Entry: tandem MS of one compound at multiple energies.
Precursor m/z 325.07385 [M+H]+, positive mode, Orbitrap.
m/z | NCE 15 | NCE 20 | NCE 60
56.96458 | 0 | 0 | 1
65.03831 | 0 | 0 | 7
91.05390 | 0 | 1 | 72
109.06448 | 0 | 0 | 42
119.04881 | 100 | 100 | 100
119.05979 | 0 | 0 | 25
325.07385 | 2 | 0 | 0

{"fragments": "119.04881 C8H7O+, 109.06448 C7H9O+, 91.05390 C7H7+", "formula": "C18H13ClN2O2", "smiles": "Cc1ccc(C(=O)Oc2cc(Cl)nnc2-c2ccccc2)cc1"}
